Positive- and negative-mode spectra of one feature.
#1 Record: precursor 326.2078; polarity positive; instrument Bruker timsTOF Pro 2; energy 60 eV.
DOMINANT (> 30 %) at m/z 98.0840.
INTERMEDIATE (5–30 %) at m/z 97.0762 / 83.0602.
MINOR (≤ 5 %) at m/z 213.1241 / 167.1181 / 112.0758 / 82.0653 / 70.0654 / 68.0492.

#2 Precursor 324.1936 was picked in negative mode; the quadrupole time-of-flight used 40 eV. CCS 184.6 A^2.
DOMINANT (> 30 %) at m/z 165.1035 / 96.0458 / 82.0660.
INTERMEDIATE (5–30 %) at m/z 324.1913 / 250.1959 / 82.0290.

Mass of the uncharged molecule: 325.2005 from 326.2078 as [M+H]+; 325.2009 from 324.1936 as [M-H]-.
formula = C16H27N3O4
fragments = from the [M+H]+ precursor, 98.0840 C5H10N2+; 97.0762 C5H9N2+; 83.0602 C4H7N2+; 70.0654 C4H8N+
smiles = O=C(CN1CCN(C2(C(=O)O)CCOC2)CC1)N1CCCCC1
name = 3-{4-[2-oxo-2-(piperidin-1-yl)ethyl]piperazin-1-yl}oxolane-3-carboxylic acid
